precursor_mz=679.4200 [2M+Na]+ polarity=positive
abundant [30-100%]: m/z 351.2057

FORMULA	C20H28N2O2
INSTRUMENT	Bruker timsTOF Pro 2
COLLISION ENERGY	60 eV
CCS	274.5
